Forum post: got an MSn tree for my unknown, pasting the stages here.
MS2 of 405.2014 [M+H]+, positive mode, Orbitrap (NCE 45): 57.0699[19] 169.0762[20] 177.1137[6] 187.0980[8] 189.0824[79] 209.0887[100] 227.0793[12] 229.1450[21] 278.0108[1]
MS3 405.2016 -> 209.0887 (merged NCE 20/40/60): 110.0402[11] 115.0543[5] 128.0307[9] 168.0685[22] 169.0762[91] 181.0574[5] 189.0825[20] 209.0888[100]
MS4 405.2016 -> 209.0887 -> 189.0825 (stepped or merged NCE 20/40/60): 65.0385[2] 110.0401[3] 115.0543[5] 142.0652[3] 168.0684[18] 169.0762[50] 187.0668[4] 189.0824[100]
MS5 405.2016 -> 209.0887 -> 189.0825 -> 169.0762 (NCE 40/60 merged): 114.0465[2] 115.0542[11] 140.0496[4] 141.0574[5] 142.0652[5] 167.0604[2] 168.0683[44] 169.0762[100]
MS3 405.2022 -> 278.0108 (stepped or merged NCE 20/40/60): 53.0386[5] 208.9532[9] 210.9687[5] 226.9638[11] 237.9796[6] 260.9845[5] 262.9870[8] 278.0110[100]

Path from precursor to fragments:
C20H24F3N6+ -(C9H13FN4)-> C11H11F2N2+ -(FH)-> C11H10FN2+ -(FH)-> C11H9N2+
Question: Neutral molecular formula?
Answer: C20H23F3N6
Question: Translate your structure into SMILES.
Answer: CC(C)(C)c1ccc2nnc(C3CCN(c4ncccc4C(F)(F)F)CC3)n2n1
